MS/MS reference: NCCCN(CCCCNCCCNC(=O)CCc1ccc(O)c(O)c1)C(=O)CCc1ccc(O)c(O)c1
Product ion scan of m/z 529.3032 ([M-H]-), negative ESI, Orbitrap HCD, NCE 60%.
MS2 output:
strong (>30%): 115.0870 [C5H11N2O-] 121.0288 [C7H5O2-] 365.2550 [C19H33N4O3-]
medium (5-30%): 58.0292 [C2H4NO-] 243.2180 [C12H27N4O-] 407.2659 [C21H35N4O4-] 109.0288 [C6H5O2-] 163.0392 [C9H7O3-] 228.1707 137.0601 [C8H9O2-] 285.2284 [C14H29N4O2-] 186.1603 [C9H20N3O-]
weak (<5%): 93.0339 [C6H5O-] 169.1338 [C9H17N2O-] 127.0870 [C6H11N2O-]
